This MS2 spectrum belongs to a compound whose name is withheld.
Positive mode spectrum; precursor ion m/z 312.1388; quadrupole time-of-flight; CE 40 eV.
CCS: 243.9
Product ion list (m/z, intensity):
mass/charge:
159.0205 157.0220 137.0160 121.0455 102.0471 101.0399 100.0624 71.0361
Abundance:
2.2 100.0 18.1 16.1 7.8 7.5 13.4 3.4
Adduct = [M+H]+
Formula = C14H19ClFN5
Smiles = CC(NCc1nnnn1C(C)(C)C)c1ccc(F)cc1Cl
